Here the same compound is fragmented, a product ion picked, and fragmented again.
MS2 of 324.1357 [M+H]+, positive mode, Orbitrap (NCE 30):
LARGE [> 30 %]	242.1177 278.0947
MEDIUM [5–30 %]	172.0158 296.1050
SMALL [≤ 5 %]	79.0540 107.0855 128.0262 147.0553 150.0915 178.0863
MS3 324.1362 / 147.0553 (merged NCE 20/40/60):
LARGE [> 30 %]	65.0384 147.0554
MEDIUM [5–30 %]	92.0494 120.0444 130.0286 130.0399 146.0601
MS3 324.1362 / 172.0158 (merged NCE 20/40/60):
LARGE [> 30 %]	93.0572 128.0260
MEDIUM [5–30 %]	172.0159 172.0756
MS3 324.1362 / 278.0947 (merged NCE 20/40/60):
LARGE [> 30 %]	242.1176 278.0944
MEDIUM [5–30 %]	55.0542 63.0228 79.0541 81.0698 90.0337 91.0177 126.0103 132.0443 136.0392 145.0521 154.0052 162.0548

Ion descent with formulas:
C17H23ClNO3+, minus C10H16O gives C7H7ClNO2+
C17H23ClNO3+, minus C2H6O gives C15H17ClNO2+
MolecularFormula: C17H22ClNO3
Proposed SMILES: CCOC(=O)c1ccc(Cl)c(NC(=O)CCC2CCCC2)c1
